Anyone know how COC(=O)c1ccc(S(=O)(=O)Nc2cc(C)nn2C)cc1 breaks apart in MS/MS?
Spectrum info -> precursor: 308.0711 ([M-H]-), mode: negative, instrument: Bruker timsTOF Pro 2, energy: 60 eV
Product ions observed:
76.0323: 21 | 90.0353: 10 | 92.0274: 100 | 95.0495: 42 | 105.0585: 12 | 110.0724: 34 | 115.0419: 13 | 120.0220: 39 | 129.0449: 10 | 135.0452: 47 | 136.0163: 21 | 140.0377: 92 | 143.0608: 11 | 151.0397: 33 | 155.0484: 32 | 169.0638: 25 | 170.0714: 29 | 184.0881: 20 | 185.0968: 80 | 199.0520: 13
CCS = 172.8
